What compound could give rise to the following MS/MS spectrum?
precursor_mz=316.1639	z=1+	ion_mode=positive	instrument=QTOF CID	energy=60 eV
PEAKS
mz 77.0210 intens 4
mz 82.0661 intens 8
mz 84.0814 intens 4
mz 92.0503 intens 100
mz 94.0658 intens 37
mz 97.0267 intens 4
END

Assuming [M+H]+, subtracting the adduct gives 316.1639 - 1.0073 = 315.1566 Da for the neutral.
Mass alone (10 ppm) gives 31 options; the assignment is C15H20F3N3O, error +2.5 ppm, RDBE 6.
Interpretation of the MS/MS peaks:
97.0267 C3H4F3+, loss of C12H17N3O
84.0814 C5H10N+, loss of C10H11F3N2O
82.0661 C5H8N+, loss of C10H13F3N2O
77.0210 C3H3F2+, loss of C12H18FN3O
Which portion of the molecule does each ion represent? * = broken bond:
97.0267 *CCC(F)(F)F
84.0814 *CC1CCNC1
82.0661 *CC1CCNC1
Identified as O=C(CCC(F)(F)F)N(Cc1cccnc1)CC1CCNC1 (molecular formula C15H20F3N3O).
